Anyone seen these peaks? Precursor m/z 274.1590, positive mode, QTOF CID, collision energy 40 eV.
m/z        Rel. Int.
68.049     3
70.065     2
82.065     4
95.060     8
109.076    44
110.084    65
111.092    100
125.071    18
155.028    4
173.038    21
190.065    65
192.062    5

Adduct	[M+H]+
Formula	C12H23N3O2S
Groups	sulfonamide; pyrazole
Smiles	Cc1nn(C)c(C)c1S(=O)(=O)NC(C)C(C)(C)C
